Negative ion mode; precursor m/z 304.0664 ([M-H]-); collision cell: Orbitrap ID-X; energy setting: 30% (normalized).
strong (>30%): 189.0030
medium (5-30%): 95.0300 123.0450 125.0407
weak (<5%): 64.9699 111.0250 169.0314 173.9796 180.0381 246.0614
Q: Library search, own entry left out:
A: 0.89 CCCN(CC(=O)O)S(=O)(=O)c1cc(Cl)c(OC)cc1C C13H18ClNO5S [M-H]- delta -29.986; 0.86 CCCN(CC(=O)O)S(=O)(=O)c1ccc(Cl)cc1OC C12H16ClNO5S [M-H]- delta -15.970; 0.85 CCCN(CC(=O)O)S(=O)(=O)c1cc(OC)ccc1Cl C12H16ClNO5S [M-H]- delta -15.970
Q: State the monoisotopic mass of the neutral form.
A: 305.0733
Q: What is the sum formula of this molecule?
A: C12H16FNO5S
Q: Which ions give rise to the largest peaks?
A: 246.0614 C10H13FNO3S-; 189.0030 C7H6FO3S-; 125.0407 C7H6FO-; 111.0250 C6H4FO-; 95.0300 C6H4F-; 64.9699 HO2S-
Q: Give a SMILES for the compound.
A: CCCN(CC(=O)O)S(=O)(=O)c1ccc(OC)c(F)c1
Q: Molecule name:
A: 2-(N-propyl-3-fluoro-4-methoxybenzenesulfonamido)acetic acid
